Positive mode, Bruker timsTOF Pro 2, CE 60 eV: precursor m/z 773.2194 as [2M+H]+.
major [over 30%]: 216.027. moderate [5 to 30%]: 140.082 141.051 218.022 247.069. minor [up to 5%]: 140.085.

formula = C16H20F2N4OS2
precursor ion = C32H41F4N8O2S4+
smiles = CCCNc1nnc(SCC(=O)N(C)C(C)c2ccc(F)c(F)c2)s1
